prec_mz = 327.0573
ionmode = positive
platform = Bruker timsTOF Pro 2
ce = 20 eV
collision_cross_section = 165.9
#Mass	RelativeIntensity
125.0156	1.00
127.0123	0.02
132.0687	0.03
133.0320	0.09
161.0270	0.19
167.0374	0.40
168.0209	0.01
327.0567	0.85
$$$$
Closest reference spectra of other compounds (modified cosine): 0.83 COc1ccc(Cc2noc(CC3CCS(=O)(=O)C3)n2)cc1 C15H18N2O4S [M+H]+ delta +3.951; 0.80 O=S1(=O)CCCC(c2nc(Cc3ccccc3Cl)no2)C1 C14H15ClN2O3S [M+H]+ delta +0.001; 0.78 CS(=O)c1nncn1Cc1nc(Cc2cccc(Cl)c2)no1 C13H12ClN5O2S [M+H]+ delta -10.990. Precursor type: [M+H]+. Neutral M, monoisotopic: 326.0492. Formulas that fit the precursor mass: C13H12F5O2P (+1.6 ppm), C14H15ClN2O3S (+2.6 ppm), C7H17F2N2O6PS (-3.9 ppm), C7H15ClF3N4O3P (-6.8 ppm), C9H12F6N2O2S (-7.2 ppm); 107 CHNOPSFCl formulas within 10 ppm. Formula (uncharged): C14H15ClN2O3S. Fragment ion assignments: 167.0374 C8H8ClN2+, 133.0320 C5H9O2S+, 125.0156 C7H6Cl+. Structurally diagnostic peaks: 125.0156 = chlorobenzyl. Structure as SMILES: c1ccc(Cc2noc(CC3CCS(=O)(=O)C3)n2)c(Cl)c1.
